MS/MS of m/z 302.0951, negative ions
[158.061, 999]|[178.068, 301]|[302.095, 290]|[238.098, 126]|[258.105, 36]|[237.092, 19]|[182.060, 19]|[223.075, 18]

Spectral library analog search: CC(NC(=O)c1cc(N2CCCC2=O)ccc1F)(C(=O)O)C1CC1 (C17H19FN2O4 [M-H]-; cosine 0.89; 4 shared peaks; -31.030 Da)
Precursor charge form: [M-H]-
Neutral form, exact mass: 303.1019
Deduce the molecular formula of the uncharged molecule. C15H14FN3O3
What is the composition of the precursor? C15H13FN3O3-
Main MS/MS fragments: 258.105 C14H13FN3O-; 238.098 C14H12N3O-; 178.068 C10H9FNO-; 158.061 C10H8NO-
What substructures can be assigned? carboxylic acid, amide, benzene ring, pyrazole, aryl fluoride
Compound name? 2-{3-[1-(2-fluorophenyl)cyclopropaneamido]-1H-pyrazol-1-yl}acetic acid
Give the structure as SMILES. O=C(O)Cn1ccc(NC(=O)C2(c3ccccc3F)CC2)n1
Instrument: Bruker timsTOF Pro 2
Which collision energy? 20 eV
Collision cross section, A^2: 169.2
